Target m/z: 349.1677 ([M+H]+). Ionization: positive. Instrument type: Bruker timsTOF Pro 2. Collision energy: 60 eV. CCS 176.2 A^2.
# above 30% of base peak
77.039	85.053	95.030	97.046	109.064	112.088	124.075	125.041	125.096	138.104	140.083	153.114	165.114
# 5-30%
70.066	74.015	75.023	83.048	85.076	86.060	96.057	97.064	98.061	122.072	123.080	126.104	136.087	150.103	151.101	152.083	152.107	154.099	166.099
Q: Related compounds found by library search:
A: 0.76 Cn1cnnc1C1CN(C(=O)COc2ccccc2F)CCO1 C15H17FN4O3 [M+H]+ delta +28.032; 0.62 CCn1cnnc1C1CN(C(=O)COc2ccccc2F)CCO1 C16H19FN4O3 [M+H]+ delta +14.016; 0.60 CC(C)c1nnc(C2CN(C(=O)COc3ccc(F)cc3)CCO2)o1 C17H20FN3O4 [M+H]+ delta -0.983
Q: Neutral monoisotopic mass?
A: 348.1598
Q: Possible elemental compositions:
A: C17H21FN4O3 (+1.9 ppm), C13H26F2O8 (+2.4 ppm), C19H24O6 (+9.0 ppm); 59 CHNOPSFCl formulas within 10 ppm
Q: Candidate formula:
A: C17H21FN4O3
Q: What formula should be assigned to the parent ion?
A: C17H22FN4O3+
Q: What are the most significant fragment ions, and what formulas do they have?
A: 126.104 C6H12N3+; 125.041 C7H6FO+; 112.088 C5H10N3+; 109.064 C7H9O+; 97.046 C6H6F+; 95.030 C6H4F+; 83.048 C5H7O+; 77.039 C6H5+
Q: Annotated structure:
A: O1CCN(C(=O)COc2ccccc2F)CC1c1nc(CCC)n[nH]1
